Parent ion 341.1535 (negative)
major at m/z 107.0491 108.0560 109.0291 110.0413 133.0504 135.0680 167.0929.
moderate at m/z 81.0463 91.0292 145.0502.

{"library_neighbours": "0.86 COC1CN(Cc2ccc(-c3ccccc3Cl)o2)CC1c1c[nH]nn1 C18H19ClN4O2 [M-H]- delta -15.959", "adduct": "[M-H]-", "neutral_mass": "342.1604", "candidate_formulas": "C17H19FN6O (+1.0 ppm), C18H27ClO4 (+2.9 ppm), C20H18N6 (+4.3 ppm), C12H19F5N6 (+4.8 ppm); 54 CHNOPSFCl formulas within 10 ppm", "formula": "C17H19FN6O", "precursor_ion": "C17H18FN6O-", "fragments": "167.0929 C7H11N4O-; 135.0680 C6H7N4-; 133.0504 C6H5N4-; 108.0560 C5H6N3-; 81.0463 C4H5N2-", "smiles": "COC1CN(Cc2cnn(-c3ccc(F)cc3)c2)CC1c1c[nH]nn1", "name": "4-[(3S,4S)-1-{[1-(4-fluorophenyl)-1H-pyrazol-4-yl]methyl}-4-methoxypyrrolidin-3-yl]-1H-1,2,3-triazole", "instrument": "Bruker timsTOF Pro 2", "collision_energy": "60 eV", "ccs": "179.2"}
